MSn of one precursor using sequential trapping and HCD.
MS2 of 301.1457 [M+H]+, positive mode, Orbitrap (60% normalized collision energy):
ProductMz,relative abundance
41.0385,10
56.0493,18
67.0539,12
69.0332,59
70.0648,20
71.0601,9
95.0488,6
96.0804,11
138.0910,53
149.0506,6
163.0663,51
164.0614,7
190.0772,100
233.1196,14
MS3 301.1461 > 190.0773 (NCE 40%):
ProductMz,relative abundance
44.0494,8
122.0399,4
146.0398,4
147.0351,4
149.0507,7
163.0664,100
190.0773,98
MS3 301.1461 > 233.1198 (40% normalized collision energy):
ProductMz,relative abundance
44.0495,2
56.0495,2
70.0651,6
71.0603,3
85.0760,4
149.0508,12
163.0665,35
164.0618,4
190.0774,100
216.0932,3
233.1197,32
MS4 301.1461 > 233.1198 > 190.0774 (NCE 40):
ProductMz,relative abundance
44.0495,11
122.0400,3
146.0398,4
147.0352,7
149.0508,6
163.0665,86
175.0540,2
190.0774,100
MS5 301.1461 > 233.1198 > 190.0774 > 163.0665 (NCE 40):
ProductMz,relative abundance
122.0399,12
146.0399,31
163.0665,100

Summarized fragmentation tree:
C16H18FN4O+ -(C6H9NO)-> C10H9FN3+
C16H18FN4O+ -(C4H4O)-> C12H14FN4+ -(C2H5N)-> C10H9FN3+ -(CHN)-> C9H8FN2+
{"formula": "C16H17FN4O", "smiles": "O=C(C1CC1)N1CCN(c2ncnc3ccc(F)cc23)CC1"}
